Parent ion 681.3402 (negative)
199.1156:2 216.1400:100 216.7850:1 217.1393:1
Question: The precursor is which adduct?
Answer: [2M-H]-
Question: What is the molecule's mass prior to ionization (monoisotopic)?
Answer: 341.1739
Question: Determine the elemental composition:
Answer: C19H23N3O3
Question: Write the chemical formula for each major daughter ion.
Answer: 216.1400 C14H18NO-
Question: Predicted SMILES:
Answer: O=C(O)Cn1ccc(NC(=O)CC2CCC(c3ccccc3)CC2)n1
Question: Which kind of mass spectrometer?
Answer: Bruker timsTOF Pro 2
Question: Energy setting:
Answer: 60 eV
Question: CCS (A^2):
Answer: 266.2
